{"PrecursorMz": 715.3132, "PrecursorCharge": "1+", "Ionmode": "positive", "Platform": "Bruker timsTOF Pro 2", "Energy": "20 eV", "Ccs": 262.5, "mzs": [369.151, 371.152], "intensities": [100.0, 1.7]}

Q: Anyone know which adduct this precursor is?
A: [2M+Na]+
Q: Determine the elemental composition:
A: C15H21F3N4O2
Q: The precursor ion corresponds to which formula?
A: C30H42F6N8NaO4+
